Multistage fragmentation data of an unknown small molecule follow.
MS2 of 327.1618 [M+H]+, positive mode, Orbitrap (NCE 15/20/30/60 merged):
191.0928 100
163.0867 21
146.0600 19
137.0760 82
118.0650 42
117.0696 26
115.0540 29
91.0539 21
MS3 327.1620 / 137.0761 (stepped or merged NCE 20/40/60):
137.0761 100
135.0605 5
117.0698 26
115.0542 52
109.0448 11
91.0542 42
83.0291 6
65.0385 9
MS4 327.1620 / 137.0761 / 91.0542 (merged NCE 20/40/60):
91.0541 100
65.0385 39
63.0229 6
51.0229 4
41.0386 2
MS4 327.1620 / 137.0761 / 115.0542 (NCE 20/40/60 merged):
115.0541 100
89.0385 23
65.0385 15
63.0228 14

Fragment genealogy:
C18H20FN4O+, minus C9H10N4O gives C9H10F+, minus C2H3F gives C7H7+
C18H20FN4O+, minus C9H10N4O gives C9H10F+, minus FH3 gives C9H7+
Formula	C18H19FN4O
Smiles	Cc1cc(F)ccc1C(C)n1cc(CC(O)c2ccccn2)nn1
